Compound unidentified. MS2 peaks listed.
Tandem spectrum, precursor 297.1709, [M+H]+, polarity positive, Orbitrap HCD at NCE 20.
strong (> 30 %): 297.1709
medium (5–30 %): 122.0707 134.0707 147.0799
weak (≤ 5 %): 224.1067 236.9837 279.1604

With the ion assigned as [M+H]+, the free molecule has mass 297.1709 - 1.0073 = 296.1636.
Within 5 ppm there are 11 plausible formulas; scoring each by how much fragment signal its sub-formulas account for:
C17H20N4O -0.3 ppm, 93%
C9H22ClFN8 -1.3 ppm, 38%
C14H21FN4O2 -4.2 ppm, 93%
C16H24O5 +4.2 ppm, 36%
C10H17FN10 +4.9 ppm, 53%
Candidate C17H20N4O preferred (-0.3 ppm, RDBE 10); candidates such as C14H21FN4O2 achieve the same coverage only with more heteroatom kinds.
Given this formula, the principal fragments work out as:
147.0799 C10H11O+, loss of C7H10N4
134.0707 C7H8N3+, loss of C10H13NO
122.0707 C6H8N3+, loss of C11H13NO
Match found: C17H20N4O / C(=O)(c1ccc(C(C)C)cc1)N1CCc2nc(N)ncc2C1
